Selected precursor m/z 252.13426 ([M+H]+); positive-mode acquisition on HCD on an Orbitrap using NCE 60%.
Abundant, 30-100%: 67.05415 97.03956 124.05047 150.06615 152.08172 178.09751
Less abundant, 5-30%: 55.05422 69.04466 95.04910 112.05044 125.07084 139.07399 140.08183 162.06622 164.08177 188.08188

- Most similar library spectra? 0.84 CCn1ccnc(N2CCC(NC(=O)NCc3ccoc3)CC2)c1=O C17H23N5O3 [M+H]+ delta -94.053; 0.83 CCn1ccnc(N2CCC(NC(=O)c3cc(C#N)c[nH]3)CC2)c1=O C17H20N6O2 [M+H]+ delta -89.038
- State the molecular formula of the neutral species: C12H17N3O3
- Neutral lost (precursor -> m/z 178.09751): C3H6O2
- Top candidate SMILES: O=c1c(N2CCC(C(=O)O)CC2)nccn1CC
